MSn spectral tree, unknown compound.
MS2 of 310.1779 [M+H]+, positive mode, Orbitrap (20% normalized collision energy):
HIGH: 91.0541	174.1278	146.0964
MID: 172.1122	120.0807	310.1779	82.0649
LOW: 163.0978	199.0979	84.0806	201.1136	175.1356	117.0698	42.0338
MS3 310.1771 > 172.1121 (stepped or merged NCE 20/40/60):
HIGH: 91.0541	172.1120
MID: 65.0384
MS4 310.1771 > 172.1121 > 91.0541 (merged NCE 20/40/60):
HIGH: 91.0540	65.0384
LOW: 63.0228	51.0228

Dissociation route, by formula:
C16H20N7+ -(C4H6N6)-> C12H14N+ -(C5H7N)-> C7H7+
Give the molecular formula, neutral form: C16H19N7. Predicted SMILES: C1CC(Nc2ccc3nnnn3n2)CCN1Cc1ccccc1.
